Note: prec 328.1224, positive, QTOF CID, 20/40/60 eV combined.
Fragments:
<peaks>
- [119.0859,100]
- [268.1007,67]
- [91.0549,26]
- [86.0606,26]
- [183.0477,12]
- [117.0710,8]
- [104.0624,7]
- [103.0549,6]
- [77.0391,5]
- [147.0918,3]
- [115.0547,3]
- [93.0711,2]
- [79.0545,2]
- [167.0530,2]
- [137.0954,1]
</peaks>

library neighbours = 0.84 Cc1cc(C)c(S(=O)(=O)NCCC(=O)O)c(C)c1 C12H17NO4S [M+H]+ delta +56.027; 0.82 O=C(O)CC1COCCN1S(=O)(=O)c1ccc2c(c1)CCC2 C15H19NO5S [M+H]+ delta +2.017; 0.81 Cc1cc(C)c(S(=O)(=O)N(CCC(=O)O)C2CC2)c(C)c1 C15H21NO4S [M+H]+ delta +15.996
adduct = [M+H]+
neutral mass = 327.1140
formula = C15H21NO5S
smiles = Cc1cc(C)c(S(=O)(=O)N2CCOCC2CC(=O)O)c(C)c1
name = 2-[4-(2,4,6-trimethylbenzenesulfonyl)morpholin-3-yl]acetic acid
